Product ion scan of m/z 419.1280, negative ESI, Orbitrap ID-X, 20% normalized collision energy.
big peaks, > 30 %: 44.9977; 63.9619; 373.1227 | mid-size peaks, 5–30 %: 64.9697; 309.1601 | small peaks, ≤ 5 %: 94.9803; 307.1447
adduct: [M+HCOO]-
formula: C19H22N2O4S
precursor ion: C20H23N2O6S-
fragments: 373.1227 C19H21N2O4S-, 309.1601 C19H21N2O2-, 63.9619 O2S-
neutral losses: CH2O2 (formic acid from the adduct) to 373.1227
smiles: CCOc1ccc(CC(=O)Nc2ccc(N3CCCS3(=O)=O)cc2)cc1
